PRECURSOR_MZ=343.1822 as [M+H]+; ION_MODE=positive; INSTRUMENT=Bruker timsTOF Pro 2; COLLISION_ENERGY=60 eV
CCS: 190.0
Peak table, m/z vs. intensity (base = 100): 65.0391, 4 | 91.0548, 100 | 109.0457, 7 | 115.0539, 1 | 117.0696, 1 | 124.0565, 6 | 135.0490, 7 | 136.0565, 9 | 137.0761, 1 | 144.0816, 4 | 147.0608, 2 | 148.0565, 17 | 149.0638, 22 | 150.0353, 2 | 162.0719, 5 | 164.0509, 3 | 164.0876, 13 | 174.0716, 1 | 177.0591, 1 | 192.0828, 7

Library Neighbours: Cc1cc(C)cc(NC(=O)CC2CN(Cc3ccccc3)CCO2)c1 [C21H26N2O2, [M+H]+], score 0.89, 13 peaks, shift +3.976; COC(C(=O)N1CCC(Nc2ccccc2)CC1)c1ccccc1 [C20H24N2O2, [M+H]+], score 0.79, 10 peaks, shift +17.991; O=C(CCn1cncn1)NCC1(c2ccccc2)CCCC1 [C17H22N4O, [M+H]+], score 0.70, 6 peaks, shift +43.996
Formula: C20H23FN2O2
Precursor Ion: C20H24FN2O2+
Fragments: 164.0876 C10H11FN+; 149.0638 C9H8FN+; 148.0565 C9H7FN+; 136.0565 C8H7FN+; 91.0548 C7H7+
Smiles: c1cc(C)c(NC(=O)CC2CN(Cc3ccccc3)CCO2)cc1F
